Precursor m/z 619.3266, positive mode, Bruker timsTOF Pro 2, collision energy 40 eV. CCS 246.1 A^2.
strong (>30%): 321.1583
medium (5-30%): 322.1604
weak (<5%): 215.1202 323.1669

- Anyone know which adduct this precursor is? [2M+Na]+
- Monoisotopic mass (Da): 298.1681
- State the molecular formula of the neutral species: C18H22N2O2
- Formula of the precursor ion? C36H44N4NaO4+
- Proposed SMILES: c1cc(C)c2cc(C)cc(C(=O)NCC3CCCC3O)c2n1
